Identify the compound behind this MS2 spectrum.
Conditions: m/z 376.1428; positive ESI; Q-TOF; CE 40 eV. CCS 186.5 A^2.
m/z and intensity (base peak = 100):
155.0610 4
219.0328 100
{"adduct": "[M+H]+", "neutral_mass": "375.1350", "fragments": "219.0328 C11H8ClN2O+, 155.0610 C10H7N2+", "formula": "C19H22ClN3O3", "smiles": "Cc1cn(-c2ccccc2Cl)nc1C(=O)N1CCCC(CCC(=O)O)C1"}
